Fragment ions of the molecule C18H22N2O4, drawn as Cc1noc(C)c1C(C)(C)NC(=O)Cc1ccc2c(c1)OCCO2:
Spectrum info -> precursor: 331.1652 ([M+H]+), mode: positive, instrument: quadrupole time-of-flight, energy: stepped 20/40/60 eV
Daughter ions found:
"m/z","Height","ion"
"77.0395","0.05","C6H5+"
"79.0551","0.02","C6H7+"
"80.0506","0.04","C5H6N+"
"81.0580","0.04","C5H7N+"
"94.0662","0.03","C6H8N+"
"96.0814","0.39","C6H10N+"
"123.0446","0.03","C7H7O2+"
"138.0922","1.00","C8H12NO+"
"149.0604","0.40","C9H9O2+"
"194.0821","0.19","C10H12NO3+"
"331.1661","0.33","C18H23N2O4+"
CCS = 177.0
